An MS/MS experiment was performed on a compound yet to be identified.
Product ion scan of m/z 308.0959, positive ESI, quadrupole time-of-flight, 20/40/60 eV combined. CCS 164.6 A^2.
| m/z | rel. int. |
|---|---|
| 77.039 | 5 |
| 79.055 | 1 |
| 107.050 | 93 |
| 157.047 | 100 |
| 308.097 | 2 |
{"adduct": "[M+H]+", "formula": "C13H11F2N5O2", "smiles": "O=c1c2cnn(C)c2nnn1Cc1ccc(OC(F)F)cc1"}
